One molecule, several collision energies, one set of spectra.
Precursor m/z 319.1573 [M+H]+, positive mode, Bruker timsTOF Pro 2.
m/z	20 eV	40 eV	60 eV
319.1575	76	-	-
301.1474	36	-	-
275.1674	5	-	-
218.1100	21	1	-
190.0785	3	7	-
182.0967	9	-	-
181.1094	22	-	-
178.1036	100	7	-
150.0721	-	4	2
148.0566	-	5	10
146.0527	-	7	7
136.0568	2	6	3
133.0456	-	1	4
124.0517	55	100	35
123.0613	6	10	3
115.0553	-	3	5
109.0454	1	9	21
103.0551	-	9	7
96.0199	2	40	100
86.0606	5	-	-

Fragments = 301.1474 C16H18FN4O+, 178.1036 C11H13FN+, 109.0454 C7H6F+
Formula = C16H19FN4O2
Smiles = CCn1ncc(C(=O)N2CC(C)OC(c3ccc(F)cc3)C2)n1
